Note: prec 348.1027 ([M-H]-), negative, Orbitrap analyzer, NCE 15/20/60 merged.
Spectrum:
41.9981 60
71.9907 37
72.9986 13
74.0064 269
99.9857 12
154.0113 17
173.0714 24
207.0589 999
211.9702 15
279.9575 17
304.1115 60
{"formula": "C16H19N3O4S", "class": "Organoheterocyclic compounds > Lactams > Beta lactams", "smiles": "CC1(C)SC2C(NC(=O)C(N)c3ccccc3)C(=O)N2C1C(=O)O", "name": "Ampicillin", "reported_from": "Streptomyces niveus, Streptomyces koyangensis, Streptomyces hygroscopicus, among others"}
